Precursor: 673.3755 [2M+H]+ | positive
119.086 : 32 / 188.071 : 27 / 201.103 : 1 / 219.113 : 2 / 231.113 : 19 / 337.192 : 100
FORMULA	C21H24N2O2
SMILES	C1(C(=O)Nc2cccc(C(=O)N(C)Cc3c(C)cccc3C)c2)CC1
INSTRUMENT	Bruker timsTOF Pro 2
COLLISION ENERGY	40 eV
CCS	261.2
